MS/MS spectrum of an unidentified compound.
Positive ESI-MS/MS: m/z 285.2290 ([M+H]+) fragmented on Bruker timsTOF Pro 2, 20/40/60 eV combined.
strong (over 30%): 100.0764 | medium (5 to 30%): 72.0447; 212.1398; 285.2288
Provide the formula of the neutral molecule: C14H28N4O2. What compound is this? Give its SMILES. CCN(CC)C(=O)N1CCN(C(=O)N(CC)CC)CC1.
